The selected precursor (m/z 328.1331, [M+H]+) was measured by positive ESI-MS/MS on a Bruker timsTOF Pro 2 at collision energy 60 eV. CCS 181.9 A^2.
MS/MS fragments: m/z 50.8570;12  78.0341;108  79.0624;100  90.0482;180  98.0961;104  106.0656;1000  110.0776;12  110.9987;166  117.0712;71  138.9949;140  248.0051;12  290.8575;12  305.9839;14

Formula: C14H21N3O4S
Precursor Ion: C14H22N3O4S+
Rdbe: 6
Groups: amide, sulfonamide, benzene ring, morpholine
Smiles: CC1CN(S(=O)(=O)NCc2ccc(C(N)=O)cc2)CC(C)O1
Name: 4-({[(2,6-dimethylmorpholin-4-yl)sulfonyl]amino}methyl)benzamide
